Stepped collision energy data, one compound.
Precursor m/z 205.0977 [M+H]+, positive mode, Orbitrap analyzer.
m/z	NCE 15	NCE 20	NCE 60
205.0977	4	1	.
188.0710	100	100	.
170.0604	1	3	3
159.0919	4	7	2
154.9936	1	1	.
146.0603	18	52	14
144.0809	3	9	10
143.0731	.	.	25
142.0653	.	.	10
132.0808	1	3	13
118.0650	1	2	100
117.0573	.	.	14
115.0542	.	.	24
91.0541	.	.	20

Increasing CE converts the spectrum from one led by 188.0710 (C11H10NO2+) to one led by 118.0650 (C8H8N+).
Annotate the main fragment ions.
188.0710 C11H10NO2+; 143.0731 C10H9N+; 142.0653 C10H8N+; 132.0808 C9H10N+; 118.0650 C8H8N+; 117.0573 C8H7N+; 115.0542 C9H7+
Which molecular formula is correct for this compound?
C11H12N2O2
Compound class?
Indolyl carboxylic acids and derivatives
Inferred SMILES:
NC(Cc1c[nH]c2ccccc12)C(=O)O
Compound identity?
tryptophan
Where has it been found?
Atractylodes lancea, Solanum lycopersicum and others
